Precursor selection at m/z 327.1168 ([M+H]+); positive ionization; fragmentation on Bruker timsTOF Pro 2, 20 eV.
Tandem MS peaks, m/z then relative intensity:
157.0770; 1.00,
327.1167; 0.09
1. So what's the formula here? C18H18N2O2S
2. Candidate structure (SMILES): O=S(=O)(CCc1ccccc1)Cc1ccn(-c2ccccc2)n1
